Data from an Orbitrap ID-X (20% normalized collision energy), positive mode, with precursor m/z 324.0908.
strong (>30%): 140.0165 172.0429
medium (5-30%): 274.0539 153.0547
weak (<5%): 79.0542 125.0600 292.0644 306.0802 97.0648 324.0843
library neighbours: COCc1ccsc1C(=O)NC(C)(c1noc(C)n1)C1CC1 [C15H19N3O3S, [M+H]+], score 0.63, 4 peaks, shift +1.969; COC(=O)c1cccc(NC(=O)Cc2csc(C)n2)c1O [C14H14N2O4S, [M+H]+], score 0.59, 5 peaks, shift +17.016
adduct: [M+H]+
formula: C15H17NO5S
smiles: COC(=O)c1cc(C)sc1NC(=O)C1CC=CCC1C(=O)O
